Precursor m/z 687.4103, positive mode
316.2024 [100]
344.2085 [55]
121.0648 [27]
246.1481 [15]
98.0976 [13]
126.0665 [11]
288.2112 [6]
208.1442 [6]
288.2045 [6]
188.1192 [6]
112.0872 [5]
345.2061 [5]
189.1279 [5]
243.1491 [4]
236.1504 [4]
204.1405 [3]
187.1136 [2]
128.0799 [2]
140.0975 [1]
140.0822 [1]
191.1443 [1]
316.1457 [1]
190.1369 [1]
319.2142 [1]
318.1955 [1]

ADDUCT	[2M+H]+
FORMULA	C18H25N5O2
RDBE	9
GROUPS	amide; methoxy; benzene ring
SMILES	CCc1nnnn1CC(=O)N1CCCCCC1c1ccc(OC)cc1
INSTRUMENT	Bruker timsTOF Pro 2
COLLISION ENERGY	40 eV
CCS	263.8
